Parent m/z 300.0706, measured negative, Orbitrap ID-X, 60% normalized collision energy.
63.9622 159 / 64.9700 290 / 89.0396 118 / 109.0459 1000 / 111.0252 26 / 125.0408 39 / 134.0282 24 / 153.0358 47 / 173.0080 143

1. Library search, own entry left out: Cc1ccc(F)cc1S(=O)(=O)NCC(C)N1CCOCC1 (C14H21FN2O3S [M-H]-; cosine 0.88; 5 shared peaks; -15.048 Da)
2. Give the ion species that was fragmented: [M-H]-
3. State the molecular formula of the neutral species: C13H16FNO4S
4. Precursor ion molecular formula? C13H15FNO4S-
5. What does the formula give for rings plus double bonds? 6
6. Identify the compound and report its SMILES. S(=O)(=O)(c1cc(F)ccc1C)N(CC(=O)O)CC1CC1
